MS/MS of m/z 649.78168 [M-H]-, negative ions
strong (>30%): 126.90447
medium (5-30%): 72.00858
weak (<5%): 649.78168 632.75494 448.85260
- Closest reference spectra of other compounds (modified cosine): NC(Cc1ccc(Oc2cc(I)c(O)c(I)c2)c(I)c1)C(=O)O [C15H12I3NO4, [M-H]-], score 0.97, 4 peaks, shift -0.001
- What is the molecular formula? C15H12I3NO4
- Assigned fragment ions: 126.90447 I-; 72.00858 C2H2NO2-
- Name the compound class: Amino acids, peptides, and analogues
- Structure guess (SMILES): Ic1cc(CC(N)C(=O)O)cc(I)c1Oc1ccc(O)c(I)c1
- Common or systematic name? liothyronine
- Identify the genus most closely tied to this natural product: Homo
- MS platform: Orbitrap ID-X
- Collision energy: 20% (normalized)
